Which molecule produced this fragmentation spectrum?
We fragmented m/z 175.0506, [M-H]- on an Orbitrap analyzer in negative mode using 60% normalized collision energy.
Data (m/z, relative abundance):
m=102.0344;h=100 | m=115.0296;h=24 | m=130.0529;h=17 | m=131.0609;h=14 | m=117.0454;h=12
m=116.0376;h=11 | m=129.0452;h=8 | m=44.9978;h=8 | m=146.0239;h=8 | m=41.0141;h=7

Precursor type [M-H]-; M(neutral) = 175.0506 + 1.0073 = 176.0579 Da.
Note: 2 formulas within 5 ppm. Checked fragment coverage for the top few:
C4H9ClN6 +0.9 ppm, 3%
C9H8N2O2 -4.0 ppm, 100%
Peak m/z 102.0344 is consistent with C7H4N-, a subformula of C9H8N2O2 but not of C4H9ClN6.
Looks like C9H8N2O2 is the answer: fragments fit, -4.0 ppm, RDBE 7.
With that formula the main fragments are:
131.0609 C8H7N2-, loss of carbon dioxide (CO2)
130.0529 C8H6N2-, loss of CHO2
117.0454 C7H5N2-, loss of C2H2O2
115.0296 C7H3N2-, loss of acetic acid (C2H4O2)
102.0344 C7H4N-, loss of C2H3NO2
Product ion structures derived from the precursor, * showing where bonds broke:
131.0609 *Cn1ncc2ccccc21
130.0529 *Cn1ncc2ccccc21
117.0454 *n1ncc2ccccc21
115.0296 *n1ncc2ccccc21
Conclusion: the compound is O=C(O)Cn1ncc2ccccc21, formula C9H8N2O2.
